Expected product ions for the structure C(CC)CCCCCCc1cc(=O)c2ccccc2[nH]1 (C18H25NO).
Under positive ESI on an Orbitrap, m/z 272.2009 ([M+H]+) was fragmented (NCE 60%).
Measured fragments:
strong (>30%): 159.068 [C10H9NO+] 172.076 [C11H10NO+] 272.201 [C18H26NO+]
medium (5-30%): 173.083 [C11H11NO+]
weak (<5%): 186.091 [C12H12NO+] 160.076 [C10H10NO+]
